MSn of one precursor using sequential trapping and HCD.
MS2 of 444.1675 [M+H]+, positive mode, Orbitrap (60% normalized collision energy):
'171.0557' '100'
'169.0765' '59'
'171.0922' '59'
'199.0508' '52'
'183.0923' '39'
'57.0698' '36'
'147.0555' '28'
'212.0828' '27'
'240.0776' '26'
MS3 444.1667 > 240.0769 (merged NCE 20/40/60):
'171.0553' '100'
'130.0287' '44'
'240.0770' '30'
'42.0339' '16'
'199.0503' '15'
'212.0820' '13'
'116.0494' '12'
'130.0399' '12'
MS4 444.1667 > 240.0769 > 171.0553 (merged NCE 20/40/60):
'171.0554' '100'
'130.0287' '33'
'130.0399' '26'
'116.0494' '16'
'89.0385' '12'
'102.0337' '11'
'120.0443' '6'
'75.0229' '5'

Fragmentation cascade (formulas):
C24H22N5O4+ -(C11H12N2O2)-> C13H10N3O2+ -(C3H3NO)-> C10H7N2O+
Q: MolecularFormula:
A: C24H21N5O4
Q: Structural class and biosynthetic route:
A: Alkaloids > Anthranilic acid alkaloids > Quinazoline alkaloids
Q: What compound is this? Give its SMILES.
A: CC1NC2N(C1=O)c1ccccc1C21CC2C(=O)N(C)C(O1)c1nc3ccccc3c(=O)n12
Q: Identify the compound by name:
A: Cottoquinazoline F
